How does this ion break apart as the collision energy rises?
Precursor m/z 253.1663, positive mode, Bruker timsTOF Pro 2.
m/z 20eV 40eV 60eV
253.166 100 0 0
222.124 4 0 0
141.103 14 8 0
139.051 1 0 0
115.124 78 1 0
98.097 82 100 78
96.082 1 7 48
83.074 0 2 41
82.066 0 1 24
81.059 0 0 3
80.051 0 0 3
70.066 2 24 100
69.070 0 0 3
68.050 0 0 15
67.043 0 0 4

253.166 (C12H21N4O2+) rules the low-energy spectrum, and 70.066 (C4H8N+) rules the high-energy one.
Q: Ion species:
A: [M+H]+
Q: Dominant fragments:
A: 141.103 C7H13N2O+, 115.124 C6H15N2+, 98.097 C6H12N+, 96.082 C6H10N+, 83.074 C5H9N+, 82.066 C5H8N+, 70.066 C4H8N+, 68.050 C4H6N+
Q: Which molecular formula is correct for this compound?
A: C12H20N4O2
Q: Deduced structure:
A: Cc1noc(C)c1NC(=O)NC1CCN(C)CC1
Q: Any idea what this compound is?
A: 3-(3,5-dimethyl-1,2-oxazol-4-yl)-1-(1-methylpiperidin-4-yl)urea
